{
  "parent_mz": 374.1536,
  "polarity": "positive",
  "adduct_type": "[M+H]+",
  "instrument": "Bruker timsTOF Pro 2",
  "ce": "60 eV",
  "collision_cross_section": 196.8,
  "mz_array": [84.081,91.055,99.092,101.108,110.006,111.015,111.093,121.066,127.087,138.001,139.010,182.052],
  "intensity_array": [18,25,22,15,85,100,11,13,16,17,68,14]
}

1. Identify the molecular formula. C19H23N3O3S
2. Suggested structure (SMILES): CCC1C(=O)NCCN1C(=O)Cc1csc(COc2ccc(C)cc2)n1
